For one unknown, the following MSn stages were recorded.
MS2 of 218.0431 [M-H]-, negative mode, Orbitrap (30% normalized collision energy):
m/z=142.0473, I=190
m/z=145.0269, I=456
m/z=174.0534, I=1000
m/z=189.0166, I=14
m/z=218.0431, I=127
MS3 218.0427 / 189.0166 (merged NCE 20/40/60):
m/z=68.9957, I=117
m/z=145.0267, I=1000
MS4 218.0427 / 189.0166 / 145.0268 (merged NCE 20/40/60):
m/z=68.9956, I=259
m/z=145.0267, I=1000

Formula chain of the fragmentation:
C9H7F3NO2-, minus CH3N gives C8H4F3O2-, minus CO2 gives C7H4F3-
Formula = C9H8F3NO2
Smiles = O=C(O)CNc1cccc(C(F)(F)F)c1
